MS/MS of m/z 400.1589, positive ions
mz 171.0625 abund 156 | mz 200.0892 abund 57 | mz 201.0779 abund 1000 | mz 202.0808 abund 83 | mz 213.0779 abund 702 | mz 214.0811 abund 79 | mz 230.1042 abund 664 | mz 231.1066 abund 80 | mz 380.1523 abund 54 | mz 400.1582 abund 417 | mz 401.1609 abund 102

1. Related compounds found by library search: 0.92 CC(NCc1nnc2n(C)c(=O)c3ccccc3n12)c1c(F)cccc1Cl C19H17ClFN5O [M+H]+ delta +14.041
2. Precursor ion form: [M+H]+
3. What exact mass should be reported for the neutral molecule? 399.1507
4. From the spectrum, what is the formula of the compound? C20H19F2N5O2
5. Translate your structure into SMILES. CC(NCc1nnc2n(C)c(=O)c3ccccc3n12)c1cccc(OC(F)F)c1
6. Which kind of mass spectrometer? Bruker timsTOF Pro 2
7. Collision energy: 20 eV
8. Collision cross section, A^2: 180.1
